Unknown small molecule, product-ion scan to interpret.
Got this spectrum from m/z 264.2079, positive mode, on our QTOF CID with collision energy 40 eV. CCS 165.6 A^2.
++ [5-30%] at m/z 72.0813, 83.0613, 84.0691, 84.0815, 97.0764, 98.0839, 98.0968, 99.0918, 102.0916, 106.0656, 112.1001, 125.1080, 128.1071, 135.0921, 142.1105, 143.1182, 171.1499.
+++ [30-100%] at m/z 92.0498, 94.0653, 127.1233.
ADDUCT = [M+H]+
NEUTRAL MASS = 263.1998
FORMULA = C15H25N3O
SMILES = CCC1CN(Cc2cccnc2)CCN1CC(C)O
